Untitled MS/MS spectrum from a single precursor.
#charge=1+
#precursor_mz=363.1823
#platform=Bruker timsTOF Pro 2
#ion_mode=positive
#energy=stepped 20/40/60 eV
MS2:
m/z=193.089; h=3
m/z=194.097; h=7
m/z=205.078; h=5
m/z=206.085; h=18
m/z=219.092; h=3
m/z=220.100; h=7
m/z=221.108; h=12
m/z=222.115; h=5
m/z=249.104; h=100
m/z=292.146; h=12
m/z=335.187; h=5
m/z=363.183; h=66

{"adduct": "[M+H]+", "neutral_mass": "362.1743", "precursor_ion": "C21H23N4O2+", "fragments": "292.146 C18H18N3O+; 249.104 C16H13N2O+; 221.108 C15H13N2+; 220.100 C15H12N2+; 206.085 C14H10N2+", "formula": "C21H22N4O2", "rdbe": "13", "groups": "amide, lactam, benzene ring, piperazine, imidazole", "name": "4-[1-(2,5-dimethylphenyl)-1H-1,3-benzodiazole-5-carbonyl]-3-methylpiperazin-2-one", "smiles": "Cc1ccc(C)c(-n2cnc3cc(C(=O)N4CCNC(=O)C4C)ccc32)c1"}
